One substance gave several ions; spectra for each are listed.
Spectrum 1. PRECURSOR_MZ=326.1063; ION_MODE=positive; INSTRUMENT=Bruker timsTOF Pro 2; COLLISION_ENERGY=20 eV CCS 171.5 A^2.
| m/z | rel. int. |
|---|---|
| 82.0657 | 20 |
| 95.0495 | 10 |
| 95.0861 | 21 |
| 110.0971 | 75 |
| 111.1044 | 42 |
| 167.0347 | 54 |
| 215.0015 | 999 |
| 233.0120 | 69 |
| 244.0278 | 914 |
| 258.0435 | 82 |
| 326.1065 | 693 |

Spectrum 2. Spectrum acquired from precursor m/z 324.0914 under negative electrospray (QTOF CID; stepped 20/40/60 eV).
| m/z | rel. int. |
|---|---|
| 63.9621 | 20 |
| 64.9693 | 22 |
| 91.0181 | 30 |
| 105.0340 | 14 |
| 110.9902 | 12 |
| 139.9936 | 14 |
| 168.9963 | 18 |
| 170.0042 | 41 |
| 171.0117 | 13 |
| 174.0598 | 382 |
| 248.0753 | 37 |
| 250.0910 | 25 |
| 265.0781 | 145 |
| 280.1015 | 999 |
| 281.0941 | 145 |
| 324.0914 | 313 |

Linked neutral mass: 325.0990 from 326.1063 as [M+H]+, 325.0987 from 324.0914 as [M-H]-
- What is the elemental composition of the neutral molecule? C15H19NO5S
- Annotate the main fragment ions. from the [M-H]- precursor, 280.1015 C14H18NO3S-; 265.0781 C13H15NO3S-; 248.0753 C13H14NO2S-; 174.0598 C7H12NO2S-; 170.0042 C7H6O3S-
- Compound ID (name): 4-[(4-ethenylpiperidin-1-yl)sulfonyl]-3-methoxybenzoic acid
- Which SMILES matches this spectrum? C=CC1CCN(S(=O)(=O)c2ccc(C(=O)O)cc2OC)CC1
